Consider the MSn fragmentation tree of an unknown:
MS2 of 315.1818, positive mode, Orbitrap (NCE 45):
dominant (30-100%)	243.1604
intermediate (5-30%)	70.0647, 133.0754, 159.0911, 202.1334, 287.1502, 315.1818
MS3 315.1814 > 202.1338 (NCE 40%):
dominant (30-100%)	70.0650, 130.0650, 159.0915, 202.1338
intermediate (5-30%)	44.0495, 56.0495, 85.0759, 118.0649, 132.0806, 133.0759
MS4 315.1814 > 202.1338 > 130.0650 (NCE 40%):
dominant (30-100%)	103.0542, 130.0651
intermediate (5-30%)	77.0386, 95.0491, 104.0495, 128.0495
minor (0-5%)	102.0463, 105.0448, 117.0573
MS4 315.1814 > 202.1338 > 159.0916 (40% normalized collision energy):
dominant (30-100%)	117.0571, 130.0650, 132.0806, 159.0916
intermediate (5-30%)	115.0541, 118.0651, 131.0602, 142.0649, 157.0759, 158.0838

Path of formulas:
C17H23N4O2+ -(C5H7NO2)-> C12H16N3+ -(C2H5N)-> C10H11N2+
adduct	[M+H]+
formula	C17H22N4O2
smiles	C1CN(C(=O)OCC)CCN1c1cc(C)nn1-c1ccccc1
